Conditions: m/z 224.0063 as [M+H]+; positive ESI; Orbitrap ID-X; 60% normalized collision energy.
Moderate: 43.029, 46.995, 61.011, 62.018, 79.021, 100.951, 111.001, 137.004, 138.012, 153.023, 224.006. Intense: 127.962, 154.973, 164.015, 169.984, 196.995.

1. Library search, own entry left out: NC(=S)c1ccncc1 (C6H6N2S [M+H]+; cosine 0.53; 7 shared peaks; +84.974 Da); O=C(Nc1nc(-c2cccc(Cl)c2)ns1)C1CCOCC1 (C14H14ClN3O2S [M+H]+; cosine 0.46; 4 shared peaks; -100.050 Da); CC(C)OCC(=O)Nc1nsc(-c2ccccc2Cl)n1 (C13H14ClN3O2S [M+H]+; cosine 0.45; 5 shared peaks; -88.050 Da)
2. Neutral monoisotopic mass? 222.9986
3. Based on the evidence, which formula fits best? C7H5N5S2
4. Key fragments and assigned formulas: 196.995 C6H5N4S2+; 169.984 C5H4N3S2+; 154.973 C5H3N2S2+
5. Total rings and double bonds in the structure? 8
